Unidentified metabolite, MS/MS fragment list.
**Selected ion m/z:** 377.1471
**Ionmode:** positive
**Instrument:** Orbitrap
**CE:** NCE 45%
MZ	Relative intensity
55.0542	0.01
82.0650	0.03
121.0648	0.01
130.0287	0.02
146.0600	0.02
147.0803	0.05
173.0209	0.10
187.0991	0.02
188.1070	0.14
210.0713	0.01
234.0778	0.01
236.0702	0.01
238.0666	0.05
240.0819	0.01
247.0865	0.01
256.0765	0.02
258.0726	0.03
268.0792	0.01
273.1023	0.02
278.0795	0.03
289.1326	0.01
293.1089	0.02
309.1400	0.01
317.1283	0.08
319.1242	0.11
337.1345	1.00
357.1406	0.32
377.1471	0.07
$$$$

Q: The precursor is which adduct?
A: [M+H]+
Q: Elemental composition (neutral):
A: C20H19F3N2O2
Q: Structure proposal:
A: c1cc(N2CCCCC2=O)c(C)cc1NC(=O)c1ccccc1C(F)(F)F
